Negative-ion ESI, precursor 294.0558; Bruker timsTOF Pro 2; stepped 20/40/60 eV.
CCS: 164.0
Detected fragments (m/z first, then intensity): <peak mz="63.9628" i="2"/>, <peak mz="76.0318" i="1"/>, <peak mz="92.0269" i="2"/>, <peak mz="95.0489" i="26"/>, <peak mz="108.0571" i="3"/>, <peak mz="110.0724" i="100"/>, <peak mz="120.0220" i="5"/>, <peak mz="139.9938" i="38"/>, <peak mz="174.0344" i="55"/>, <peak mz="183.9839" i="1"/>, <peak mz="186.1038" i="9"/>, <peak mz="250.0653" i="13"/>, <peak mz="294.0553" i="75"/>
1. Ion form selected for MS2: [M-H]-
2. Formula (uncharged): C12H13N3O4S
3. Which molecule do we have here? 3-[(1,3-dimethyl-1H-pyrazol-5-yl)sulfamoyl]benzoic acid
4. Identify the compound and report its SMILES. Cc1cc(NS(=O)(=O)c2cccc(C(=O)O)c2)n(C)n1
